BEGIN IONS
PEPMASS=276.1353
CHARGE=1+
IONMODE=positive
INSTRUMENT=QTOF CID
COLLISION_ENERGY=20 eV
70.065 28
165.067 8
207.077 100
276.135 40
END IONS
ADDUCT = [M+H]+
CANDIDATE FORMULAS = C9H20F3N3OS (+0.4 ppm), C12H22NO4P (-2.3 ppm), C14H17N3O3 (+3.8 ppm), C12H14FN7 (-5.3 ppm); 17 CHNOPSFCl formulas within 10 ppm
FORMULA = C14H17N3O3
DIAGNOSTIC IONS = 70.065 = pyrrolinium (proline/pyrrolidine immonium)
RDBE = 8
SMILES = c12ccc(NC(=O)CC3CCCN3)cc1OCC(=O)N2
